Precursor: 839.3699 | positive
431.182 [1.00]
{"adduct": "[2M+Na]+", "formula": "C21H24N6O3", "precursor_ion": "C42H48N12NaO6+", "instrument": "Bruker timsTOF Pro 2", "collision_energy": "stepped 20/40/60 eV", "ccs": "269.3"}
